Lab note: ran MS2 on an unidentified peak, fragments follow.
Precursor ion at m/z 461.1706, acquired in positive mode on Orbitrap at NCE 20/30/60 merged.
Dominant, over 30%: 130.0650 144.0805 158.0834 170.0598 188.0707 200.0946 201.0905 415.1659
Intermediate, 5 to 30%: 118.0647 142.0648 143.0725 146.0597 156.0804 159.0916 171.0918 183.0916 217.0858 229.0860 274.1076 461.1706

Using [M+H]+, the arithmetic 461.1706 - 1.0073 gives 460.1633 Da for M.
Of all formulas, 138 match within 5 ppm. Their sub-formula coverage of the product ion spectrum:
C24H26F2N2O3S +0.2 ppm, 100%
C26H24N2O6 -0.2 ppm, 100%
C16H22F2N8O6 +0.6 ppm, 100%
Result: C26H24N2O6 (-0.2 ppm, RDBE 16). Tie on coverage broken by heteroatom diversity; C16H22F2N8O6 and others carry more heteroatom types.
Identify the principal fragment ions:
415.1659 C25H23N2O4+, loss of formic acid (or H2O + CO) (CH2O2)
188.0707 C11H10NO2+, loss of C15H15NO4
158.0834 C10H10N2+, loss of C16H15O6
144.0805 C10H10N+, loss of C16H15NO6
130.0650 C9H8N+, loss of C17H17NO6; indolylmethyl (quinolinium)
Give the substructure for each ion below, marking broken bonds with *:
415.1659 *C(Cc1c[nH]c2ccccc12)NC(=O)COc1ccc2c3c(c(=O)oc2c1C)CCC3
188.0707 *C(Cc1c[nH]c2ccccc12)C(=O)O
158.0834 *NC(*)Cc1c[nH]c2ccccc12
144.0805 *C(*)Cc1c[nH]c2ccccc12
Top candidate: EiM07-17170, C26H24N2O6, SMILES c12ccccc1c(CC(NC(=O)COc1ccc3c4c(c(=O)oc3c1C)CCC4)C(=O)O)c[nH]2
